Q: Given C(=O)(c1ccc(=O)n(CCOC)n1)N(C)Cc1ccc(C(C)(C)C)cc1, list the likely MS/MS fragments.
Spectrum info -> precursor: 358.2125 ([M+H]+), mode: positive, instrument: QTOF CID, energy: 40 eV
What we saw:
**s (>30%)** 132.094, 147.118
**m (5-30%)** 105.071, 117.071, 119.086
**w (<5%)** 91.055, 107.086, 326.185
CCS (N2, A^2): 187.5
